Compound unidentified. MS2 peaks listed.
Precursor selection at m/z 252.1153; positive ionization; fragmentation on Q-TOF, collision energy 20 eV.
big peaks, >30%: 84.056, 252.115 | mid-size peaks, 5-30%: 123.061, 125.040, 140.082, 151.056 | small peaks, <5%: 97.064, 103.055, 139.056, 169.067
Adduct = [M+H]+
Neutral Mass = 251.1070
Precursor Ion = C12H15FN3O2+
Fragments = 151.056 C9H8FO+; 140.082 C6H10N3O+; 125.040 C7H6FO+; 123.061 C8H8F+; 84.056 C3H6N3+
Formula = C12H14FN3O2
Rdbe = 7
Groups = alcohol, benzene ring, aryl fluoride
Smiles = Cc1cn(CC(O)COc2ccc(F)cc2)nn1
